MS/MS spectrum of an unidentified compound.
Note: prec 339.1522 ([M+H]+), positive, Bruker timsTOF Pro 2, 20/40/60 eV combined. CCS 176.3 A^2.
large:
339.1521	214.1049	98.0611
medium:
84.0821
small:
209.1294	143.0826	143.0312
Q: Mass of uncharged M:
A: 338.1442
Q: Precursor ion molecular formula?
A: C17H21F2N2O3+
Q: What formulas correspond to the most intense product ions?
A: 214.1049 C11H14F2NO+; 98.0611 C5H8NO+; 84.0821 C5H10N+
Q: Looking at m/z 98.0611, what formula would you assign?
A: C5H8NO+
Q: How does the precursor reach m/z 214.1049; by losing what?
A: C6H7NO2
Q: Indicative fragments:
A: 84.0821 = tetrahydropyridinium (piperidine type)
Q: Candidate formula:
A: C17H20F2N2O3
Q: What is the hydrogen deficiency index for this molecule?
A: 8
Q: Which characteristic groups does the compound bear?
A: amide; lactam; benzene ring; aryl fluoride
Q: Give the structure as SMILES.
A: O=C1CCCC(C(=O)NC2CCCC2Oc2cc(F)cc(F)c2)N1
